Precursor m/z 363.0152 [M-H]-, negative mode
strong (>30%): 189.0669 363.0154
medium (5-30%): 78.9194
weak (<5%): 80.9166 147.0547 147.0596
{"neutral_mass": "364.0223", "formula": "C16H14BrFN2O2", "diagnostic_ions": "78.9194 = bromide", "smiles": "CC(=O)Nc1ccc(NC(=O)c2ccc(F)cc2Br)cc1C", "instrument": "Bruker timsTOF Pro 2", "collision_energy": "20 eV", "ccs": "179.5"}
